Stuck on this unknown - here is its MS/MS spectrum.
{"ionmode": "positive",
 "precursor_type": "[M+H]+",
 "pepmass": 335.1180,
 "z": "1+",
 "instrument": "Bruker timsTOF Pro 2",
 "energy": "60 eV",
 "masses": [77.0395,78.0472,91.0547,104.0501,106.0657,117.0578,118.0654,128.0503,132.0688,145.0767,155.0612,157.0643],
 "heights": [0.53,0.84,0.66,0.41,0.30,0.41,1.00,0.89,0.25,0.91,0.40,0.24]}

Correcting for [M+H]+, the parent compound comes out at 335.1180 - 1.0073 = 334.1107 Da.
Accurate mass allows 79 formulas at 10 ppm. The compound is C15H18N4O3S (+2.3 ppm, 9 rings plus double bonds).
Peak-by-peak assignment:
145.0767 C9H9N2+, loss of C6H10N2O3S
128.0503 C9H6N+, loss of C6H13N3O3S
118.0654 C8H8N+, loss of C7H11N3O3S
117.0578 C8H7N+, loss of C7H12N3O3S
91.0547 C7H7+, loss of C8H12N4O3S; benzyl/tropylium
78.0472 C6H6+, loss of C9H13N4O3S
77.0395 C6H5+, loss of C9H14N4O3S; phenyl
Substructures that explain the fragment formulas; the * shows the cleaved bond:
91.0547 *Cc1cccc(*)c1
78.0472 *c1cccc(*)c1
77.0395 *c1cccc(*)c1
The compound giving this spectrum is N-{3-[(2-oxopiperidin-1-yl)methyl]phenyl}-1H-pyrazole-4-sulfonamide, C15H18N4O3S, SMILES O=C1CCCCN1Cc1cccc(NS(=O)(=O)c2cn[nH]c2)c1.
